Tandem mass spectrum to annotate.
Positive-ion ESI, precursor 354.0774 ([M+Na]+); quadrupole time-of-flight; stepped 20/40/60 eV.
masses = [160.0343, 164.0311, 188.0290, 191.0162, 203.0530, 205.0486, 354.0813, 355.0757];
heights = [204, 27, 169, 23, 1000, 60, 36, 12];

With [M+Na]+ as the ion type, we get M = 354.0774 - 22.9892 = 331.0882.
Formula: C17H17NO4S, +1.1 ppm, RDBE 10 (one of 67 candidates at 10 ppm).
Assign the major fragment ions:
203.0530 C12H11OS+, loss of C5H6NNaO3
188.0290 C11H8OS+, loss of C6H9NNaO3
160.0343 C10H8S+, loss of C7H9NNaO4
Fragment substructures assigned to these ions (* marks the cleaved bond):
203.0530 *Cc1ccc(-c2ccc(OC)cc2)s1
188.0290 *c1ccc(-c2ccc(OC)cc2)s1
160.0343 *c1ccc(-c2ccc(*)s2)cc1
Record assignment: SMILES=COc1ccc(-c2ccc(CNC(=O)C3(C(=O)O)CC3)s2)cc1; formula=C17H17NO4S
